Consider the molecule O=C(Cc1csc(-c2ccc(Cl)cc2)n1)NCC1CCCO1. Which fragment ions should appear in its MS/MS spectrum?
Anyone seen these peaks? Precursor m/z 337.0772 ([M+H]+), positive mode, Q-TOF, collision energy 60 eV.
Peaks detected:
67.0542 (8, C5H7+), 70.9952 (100), 84.0810 (10, C5H10N+), 85.0647 (14, C5H9O+), 102.0919 (4, C5H12NO+), 110.9991 (3, C6H4Cl+), 118.0655 (3), 138.0115 (52), 146.0197 (4), 173.0295 (4, C10H7NS+), 180.9895 (5), 186.0660 (12), 207.9989 (30, C10H7ClNS+)
CCS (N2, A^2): 183.6
